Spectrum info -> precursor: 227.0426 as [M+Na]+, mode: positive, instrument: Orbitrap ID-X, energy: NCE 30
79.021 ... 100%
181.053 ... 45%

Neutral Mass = 204.0535
Candidate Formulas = C8H10F2N2S (+0.5 ppm), C10H8N2O3 (-0.6 ppm), C7H12ClF3O (+2.5 ppm), C6H12F3O2P (+3.3 ppm), C5H9ClN6O (+3.6 ppm)
Formula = C10H8N2O3
